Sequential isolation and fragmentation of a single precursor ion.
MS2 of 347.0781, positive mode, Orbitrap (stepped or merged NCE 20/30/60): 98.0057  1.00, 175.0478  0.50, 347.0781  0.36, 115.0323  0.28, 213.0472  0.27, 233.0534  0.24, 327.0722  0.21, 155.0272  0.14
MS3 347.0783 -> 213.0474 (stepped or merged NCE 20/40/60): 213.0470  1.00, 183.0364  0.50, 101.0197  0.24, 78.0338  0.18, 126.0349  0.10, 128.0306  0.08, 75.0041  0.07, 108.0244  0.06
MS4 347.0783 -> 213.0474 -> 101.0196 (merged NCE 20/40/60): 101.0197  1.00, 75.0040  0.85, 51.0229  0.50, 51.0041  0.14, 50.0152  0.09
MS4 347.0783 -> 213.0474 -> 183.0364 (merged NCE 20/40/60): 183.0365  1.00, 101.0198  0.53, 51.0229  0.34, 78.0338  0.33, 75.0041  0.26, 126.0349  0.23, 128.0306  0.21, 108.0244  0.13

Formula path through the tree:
C13H14F3N4O2S+ -(C4H7FN2S)-> C9H7F2N2O2+ -(CH2O)-> C8H5F2N2O+
Q: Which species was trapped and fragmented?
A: [M+H]+
Q: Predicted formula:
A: C13H13F3N4O2S
Q: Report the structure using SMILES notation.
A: c12c(c(C(F)(F)F)nn1CC(=O)NCc1nccs1)COCC2
